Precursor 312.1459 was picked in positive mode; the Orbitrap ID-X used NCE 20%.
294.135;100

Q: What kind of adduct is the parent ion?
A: [M+H]+
Q: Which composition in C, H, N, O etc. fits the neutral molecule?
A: C16H17N5O2
Q: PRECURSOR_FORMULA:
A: C16H18N5O2+
Q: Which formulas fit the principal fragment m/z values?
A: 294.135 C16H16N5O+
